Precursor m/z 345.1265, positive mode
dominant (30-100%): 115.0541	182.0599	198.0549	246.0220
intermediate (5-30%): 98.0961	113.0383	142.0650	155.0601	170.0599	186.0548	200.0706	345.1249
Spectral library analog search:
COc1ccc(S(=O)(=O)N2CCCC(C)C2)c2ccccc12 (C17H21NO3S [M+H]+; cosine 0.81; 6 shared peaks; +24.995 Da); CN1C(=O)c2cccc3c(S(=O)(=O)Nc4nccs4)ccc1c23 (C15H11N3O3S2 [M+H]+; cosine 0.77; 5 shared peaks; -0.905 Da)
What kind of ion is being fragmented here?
[M+H]+
Determine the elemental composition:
C18H20N2O3S
Precursor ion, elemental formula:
C18H21N2O3S+
Annotate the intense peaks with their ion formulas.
246.0220 C12H8NO3S+; 182.0599 C12H8NO+; 98.0961 C6H12N+
Proposed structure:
CN1C(=O)c2cccc3c(S(=O)(=O)N4CCCCCC4)ccc1c23
Instrument:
Orbitrap ID-X, MSn scans merged into one pseudo-MS2
Energy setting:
NCE 20/30/40/60 merged
